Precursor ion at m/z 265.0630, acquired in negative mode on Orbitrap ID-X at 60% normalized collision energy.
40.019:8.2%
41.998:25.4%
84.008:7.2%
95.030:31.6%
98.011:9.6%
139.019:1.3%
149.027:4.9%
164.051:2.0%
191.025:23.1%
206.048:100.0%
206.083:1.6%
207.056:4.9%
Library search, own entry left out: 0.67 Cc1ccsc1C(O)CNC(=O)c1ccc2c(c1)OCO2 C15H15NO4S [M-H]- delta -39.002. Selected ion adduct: [M-H]-. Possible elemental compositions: C12H11FN2O4 (0.0 ppm), C8H16ClN4O2P (+1.3 ppm), C7H14F4N2O2S (-3.5 ppm); 15 CHNOPSFCl formulas within 5 ppm. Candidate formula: C12H11FN2O4. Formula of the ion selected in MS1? C12H10FN2O4-. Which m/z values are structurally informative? 41.998 = cyanate. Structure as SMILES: CC1(c2ccc(F)cc2)NC(=O)N(CC(=O)O)C1=O.
